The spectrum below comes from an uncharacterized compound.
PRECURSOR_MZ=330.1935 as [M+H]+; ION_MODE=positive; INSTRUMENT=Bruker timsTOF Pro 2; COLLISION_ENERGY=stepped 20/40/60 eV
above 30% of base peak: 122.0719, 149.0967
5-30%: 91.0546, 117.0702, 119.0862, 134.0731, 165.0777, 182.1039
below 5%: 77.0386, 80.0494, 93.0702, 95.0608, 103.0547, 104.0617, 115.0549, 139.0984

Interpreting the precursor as [M+H]+ gives M = 330.1935 - 1.0073, i.e. 329.1862 Da.
25 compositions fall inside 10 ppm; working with C17H23N5O2 (+3.2 ppm; RDBE 9).
Peak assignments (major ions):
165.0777 C7H9N4O+, loss of C10H15NO
149.0967 C10H13O+, loss of C7H11N5O
122.0719 C6H8N3+, loss of C11H16N2O2
119.0862 C9H11+, loss of C8H13N5O2
91.0546 C7H7+, loss of C10H17N5O2; benzyl/tropylium
Which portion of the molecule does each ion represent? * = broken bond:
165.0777 *C(=O)NCCNc1ncccn1
149.0967 *C(C)c1cc(C)ccc1OC
122.0719 *CCNc1ncccn1
119.0862 *c1ccc(C)cc1C(*)C
Formula C17H23N5O2 - structure COc1ccc(C)cc1C(C)NC(=O)NCCNc1ncccn1.
